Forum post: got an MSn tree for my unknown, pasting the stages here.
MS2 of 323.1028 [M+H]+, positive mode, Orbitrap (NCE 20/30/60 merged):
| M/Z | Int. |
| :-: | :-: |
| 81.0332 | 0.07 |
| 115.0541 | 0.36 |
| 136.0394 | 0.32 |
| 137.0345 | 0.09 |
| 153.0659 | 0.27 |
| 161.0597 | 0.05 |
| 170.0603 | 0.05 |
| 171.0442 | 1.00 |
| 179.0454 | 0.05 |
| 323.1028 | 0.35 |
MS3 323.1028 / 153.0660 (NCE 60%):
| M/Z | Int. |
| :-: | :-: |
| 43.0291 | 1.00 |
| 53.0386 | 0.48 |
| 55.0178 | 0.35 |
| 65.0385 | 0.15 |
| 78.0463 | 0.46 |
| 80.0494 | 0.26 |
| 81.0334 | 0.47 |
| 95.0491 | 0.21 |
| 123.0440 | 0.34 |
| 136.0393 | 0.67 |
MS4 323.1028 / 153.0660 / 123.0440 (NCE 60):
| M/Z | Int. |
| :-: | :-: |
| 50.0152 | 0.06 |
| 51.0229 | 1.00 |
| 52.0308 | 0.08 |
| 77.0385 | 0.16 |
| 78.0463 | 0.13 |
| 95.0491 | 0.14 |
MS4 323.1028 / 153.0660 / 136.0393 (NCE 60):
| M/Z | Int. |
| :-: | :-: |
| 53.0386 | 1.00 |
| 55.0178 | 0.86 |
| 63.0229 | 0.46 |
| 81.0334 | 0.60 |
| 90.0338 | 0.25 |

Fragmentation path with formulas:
C18H15N2O4+, minus C11H6O2 gives C7H9N2O2+, minus H2N2 gives C7H7O2+
C18H15N2O4+, minus C11H6O2 gives C7H9N2O2+, minus H3N gives C7H6NO2+
Neutral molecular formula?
C18H14N2O4
Chemical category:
Benzenoids > Naphthalenes > Naphthalenecarboxylic acids and derivatives
Putative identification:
Dynasore
Proposed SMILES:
O=C(NN=Cc1ccc(O)c(O)c1)c1cc2ccccc2cc1O
